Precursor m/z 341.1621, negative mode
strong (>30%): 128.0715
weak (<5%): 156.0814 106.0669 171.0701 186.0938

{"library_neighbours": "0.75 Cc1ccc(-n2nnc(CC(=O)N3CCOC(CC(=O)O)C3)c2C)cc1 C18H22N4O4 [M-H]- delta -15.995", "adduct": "[M-H]-", "formula": "C18H22N4O3", "groups": "carboxylic acid; amide; benzene ring; piperidine", "name": "1-{2-[5-methyl-1-(4-methylphenyl)-1H-1,2,3-triazol-4-yl]acetyl}piperidine-2-carboxylic acid", "smiles": "Cc1ccc(-n2nnc(CC(=O)N3CCCCC3C(=O)O)c2C)cc1", "instrument": "Bruker timsTOF Pro 2", "collision_energy": "40 eV", "ccs": "193.3"}
